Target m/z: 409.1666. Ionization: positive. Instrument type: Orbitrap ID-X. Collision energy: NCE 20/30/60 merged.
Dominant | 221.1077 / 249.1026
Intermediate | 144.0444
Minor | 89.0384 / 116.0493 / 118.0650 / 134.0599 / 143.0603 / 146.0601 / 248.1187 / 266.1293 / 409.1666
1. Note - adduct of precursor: [M+H]+
2. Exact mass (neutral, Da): 408.1586
3. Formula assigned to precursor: C25H21N4O2+
4. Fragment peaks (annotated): 266.1293 C16H16N3O+, 249.1026 C16H13N2O+, 221.1077 C15H13N2+, 146.0601 C9H8NO+, 144.0444 C9H6NO+
5. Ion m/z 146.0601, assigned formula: C9H8NO+
6. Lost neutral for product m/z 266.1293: C9H5NO
7. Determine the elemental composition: C25H20N4O2
8. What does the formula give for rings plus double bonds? 18
9. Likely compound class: Amino acids, peptides, and analogues
10. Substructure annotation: amide; lactam; benzene ring; indole
11. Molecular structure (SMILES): CN1C(=O)C(NC(=O)c2cc3ccccc3[nH]2)N=C(c2ccccc2)c2ccccc21
12. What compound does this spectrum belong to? Devazepide
